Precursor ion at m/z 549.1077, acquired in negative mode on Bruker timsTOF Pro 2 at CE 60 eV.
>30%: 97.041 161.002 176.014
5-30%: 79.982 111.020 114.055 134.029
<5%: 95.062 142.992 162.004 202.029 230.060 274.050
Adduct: [2M-H]-
Formula: C9H13N3O5S
Fragments: 230.060 C8H12N3O3S-, 176.014 C4H6N3O3S-, 161.002 C4H5N2O3S-, 142.992 C4H3N2O2S-, 134.029 C4H8NO2S-, 114.055 C5H8NO2-, 97.041 C4H5N2O-, 79.982 H2NO2S-
Smiles: Cc1onc(N)c1S(=O)(=O)NC1CC(C(=O)O)C1
